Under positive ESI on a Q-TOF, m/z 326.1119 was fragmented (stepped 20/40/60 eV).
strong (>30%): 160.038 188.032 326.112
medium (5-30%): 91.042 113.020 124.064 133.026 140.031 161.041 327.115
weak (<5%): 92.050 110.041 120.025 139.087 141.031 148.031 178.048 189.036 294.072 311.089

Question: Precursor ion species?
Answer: [M+H]+
Question: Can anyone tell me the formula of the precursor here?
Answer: C15H15F3N3O2+
Question: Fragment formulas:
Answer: 188.032 C8H5F3NO+; 160.038 C7H5F3N+; 140.031 C7H4F2N+; 139.087 C7H11N2O+; 124.064 C6H8N2O+
Question: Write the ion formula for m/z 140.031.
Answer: C7H4F2N+
Question: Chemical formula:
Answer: C15H14F3N3O2
Question: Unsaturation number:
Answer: 9
Question: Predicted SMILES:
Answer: COc1ncc(C)cc1NC(=O)c1cc(C(F)(F)F)cnc1C
